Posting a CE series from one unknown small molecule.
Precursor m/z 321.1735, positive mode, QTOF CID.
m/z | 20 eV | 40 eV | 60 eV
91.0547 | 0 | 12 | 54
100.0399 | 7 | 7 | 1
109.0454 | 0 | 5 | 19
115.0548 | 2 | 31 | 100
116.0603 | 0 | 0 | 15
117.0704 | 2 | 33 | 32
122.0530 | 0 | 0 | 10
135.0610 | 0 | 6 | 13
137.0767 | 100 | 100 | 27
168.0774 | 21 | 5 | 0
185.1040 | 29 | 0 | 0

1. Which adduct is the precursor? [M+H]+
2. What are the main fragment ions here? 185.1040 C7H13N4O2+; 168.0774 C7H10N3O2+; 137.0767 C9H10F+; 135.0610 C9H8F+; 117.0704 C9H9+; 109.0454 C7H6F+; 91.0547 C7H7+
3. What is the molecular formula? C16H21FN4O2
4. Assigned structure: N(C(=O)CCc1nc(N(C)C)no1)C(C)c1ccc(C)c(F)c1
